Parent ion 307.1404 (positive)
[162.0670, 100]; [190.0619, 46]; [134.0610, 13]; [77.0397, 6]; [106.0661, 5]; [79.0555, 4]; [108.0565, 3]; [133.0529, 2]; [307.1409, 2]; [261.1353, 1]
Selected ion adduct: [M+H]+. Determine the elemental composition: C14H18N4O4. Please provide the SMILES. Cc1[nH]c2ccnn2c(=O)c1CC(=O)NC(C(=O)O)C(C)C. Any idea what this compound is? (2R)-3-methyl-2-(2-{5-methyl-7-oxo-4H,7H-pyrazolo[1,5-a]pyrimidin-6-yl}acetamido)butanoic acid. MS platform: Bruker timsTOF Pro 2. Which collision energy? stepped 20/40/60 eV. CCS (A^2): 172.7.
